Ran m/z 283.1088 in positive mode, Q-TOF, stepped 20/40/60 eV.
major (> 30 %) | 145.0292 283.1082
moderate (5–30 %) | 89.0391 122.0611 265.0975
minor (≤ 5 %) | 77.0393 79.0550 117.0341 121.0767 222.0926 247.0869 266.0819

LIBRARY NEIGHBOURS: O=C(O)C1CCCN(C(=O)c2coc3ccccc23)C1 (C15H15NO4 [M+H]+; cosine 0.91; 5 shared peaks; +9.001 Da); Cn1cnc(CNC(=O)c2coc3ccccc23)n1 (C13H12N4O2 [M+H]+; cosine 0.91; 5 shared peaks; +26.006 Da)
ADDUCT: [M+H]+
NEUTRAL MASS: 282.1004
FORMULA: C16H14N2O3
SMILES: C(NC(=O)c1coc2ccccc12)c1cccc(CO)n1
